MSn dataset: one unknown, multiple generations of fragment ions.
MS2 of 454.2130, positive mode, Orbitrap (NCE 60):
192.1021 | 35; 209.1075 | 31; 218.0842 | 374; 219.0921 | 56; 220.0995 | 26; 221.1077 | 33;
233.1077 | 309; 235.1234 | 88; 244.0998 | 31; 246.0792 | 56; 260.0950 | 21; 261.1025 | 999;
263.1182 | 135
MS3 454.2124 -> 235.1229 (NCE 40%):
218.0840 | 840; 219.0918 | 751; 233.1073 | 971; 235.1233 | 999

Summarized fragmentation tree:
C28H28N3O3+ -(C12H13NO3)-> C16H15N2+
- By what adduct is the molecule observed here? [M+H]+
- What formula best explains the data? C28H27N3O3
- How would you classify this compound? Substituted pyrroles
- Structure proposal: COc1cc2c(cc1OC)CN(C(=O)C=Cc1c(-c3ccccc3)n(C)c3ncccc13)CC2
- So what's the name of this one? SIS3 free base
